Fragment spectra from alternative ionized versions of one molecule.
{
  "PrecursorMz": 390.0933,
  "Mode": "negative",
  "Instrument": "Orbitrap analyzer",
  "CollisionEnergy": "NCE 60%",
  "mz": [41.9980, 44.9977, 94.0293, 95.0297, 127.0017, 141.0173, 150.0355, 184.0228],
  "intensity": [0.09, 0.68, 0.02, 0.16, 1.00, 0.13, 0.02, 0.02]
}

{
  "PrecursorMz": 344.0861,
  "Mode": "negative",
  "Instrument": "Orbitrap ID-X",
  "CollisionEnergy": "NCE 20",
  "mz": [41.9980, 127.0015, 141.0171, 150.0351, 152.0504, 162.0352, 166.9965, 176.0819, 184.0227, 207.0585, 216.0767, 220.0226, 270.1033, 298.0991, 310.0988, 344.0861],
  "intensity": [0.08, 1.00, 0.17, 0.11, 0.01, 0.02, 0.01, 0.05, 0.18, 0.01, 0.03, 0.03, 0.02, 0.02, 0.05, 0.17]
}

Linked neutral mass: 345.0951 from 390.0933 as [M+HCOO]-, 345.0934 from 344.0861 as [M-H]-
Candidate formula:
C17H16FN3O2S
Annotate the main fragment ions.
from the [M+HCOO]- precursor, 141.0173 C7H6FS-, 127.0017 C6H4FS-, 95.0297 C6H4F-, 41.9980 CNO-
Annotated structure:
Cn1nccc1-c1ccc(CNC(=O)CSc2ccc(F)cc2)o1
